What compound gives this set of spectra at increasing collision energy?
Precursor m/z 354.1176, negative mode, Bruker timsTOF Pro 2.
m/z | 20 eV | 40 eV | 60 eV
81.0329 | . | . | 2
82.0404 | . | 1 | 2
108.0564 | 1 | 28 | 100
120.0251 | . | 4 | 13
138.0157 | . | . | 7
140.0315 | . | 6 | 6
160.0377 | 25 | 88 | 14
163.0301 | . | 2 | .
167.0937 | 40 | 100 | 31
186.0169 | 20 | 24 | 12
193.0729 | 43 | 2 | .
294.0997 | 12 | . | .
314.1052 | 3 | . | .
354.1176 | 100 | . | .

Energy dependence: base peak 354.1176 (C15H15F3N5O2-) at low CE -> 108.0564 (C5H6N3-) at high CE.
{"adduct": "[M-H]-", "fragments": "294.0997 C15H12N5O2-; 193.0729 C8H9N4O2-; 186.0169 C8H3F3NO-; 167.0937 C7H11N4O-; 160.0377 C7H5F3N-; 120.0251 C7H3FN-; 108.0564 C5H6N3-", "formula": "C15H16F3N5O2", "smiles": "O=C(Cc1cnccc1C(F)(F)F)NCC1CCC(c2ncn[nH]2)O1"}
